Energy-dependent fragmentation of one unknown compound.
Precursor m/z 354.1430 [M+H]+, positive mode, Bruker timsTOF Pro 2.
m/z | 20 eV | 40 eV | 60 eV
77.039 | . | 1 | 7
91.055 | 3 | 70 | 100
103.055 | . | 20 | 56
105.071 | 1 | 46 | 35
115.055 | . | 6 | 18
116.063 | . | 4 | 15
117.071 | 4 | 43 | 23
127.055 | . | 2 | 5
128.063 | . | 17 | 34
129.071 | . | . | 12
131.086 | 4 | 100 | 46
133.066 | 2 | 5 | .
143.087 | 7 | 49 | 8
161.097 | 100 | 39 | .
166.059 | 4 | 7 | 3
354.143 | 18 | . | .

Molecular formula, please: C17H18F3N3O2
Report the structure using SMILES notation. C1COCCC1(C(=O)Nc1ccn(CC(F)(F)F)n1)c1ccccc1
